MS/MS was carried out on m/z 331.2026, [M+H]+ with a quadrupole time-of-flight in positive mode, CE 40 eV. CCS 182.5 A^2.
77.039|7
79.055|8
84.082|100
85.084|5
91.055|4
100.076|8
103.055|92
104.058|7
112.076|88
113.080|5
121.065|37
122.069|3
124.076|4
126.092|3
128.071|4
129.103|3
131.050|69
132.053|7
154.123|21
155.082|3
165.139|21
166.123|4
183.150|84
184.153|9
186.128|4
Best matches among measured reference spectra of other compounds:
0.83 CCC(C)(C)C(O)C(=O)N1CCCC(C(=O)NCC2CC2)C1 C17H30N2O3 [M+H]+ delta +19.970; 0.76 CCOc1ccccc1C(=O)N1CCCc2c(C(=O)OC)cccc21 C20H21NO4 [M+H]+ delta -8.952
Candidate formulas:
C19H26N2O3 (+3.0 ppm), C17H28F2N2S (+3.6 ppm), C13H28F2N2O5 (-4.0 ppm); 25 CHNOPSFCl formulas within 10 ppm
Formula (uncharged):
C19H26N2O3
Key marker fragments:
91.055 = benzyl/tropylium; 84.082 = tetrahydropyridinium (piperidine type); 77.039 = phenyl
double_bond_equivalents:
8
What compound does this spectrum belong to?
N-(cyclopropylmethyl)-1-(3-hydroxy-2-phenylpropanoyl)piperidine-3-carboxamide
Top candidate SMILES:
O=C(NCC1CC1)C1CCCN(C(=O)C(CO)c2ccccc2)C1
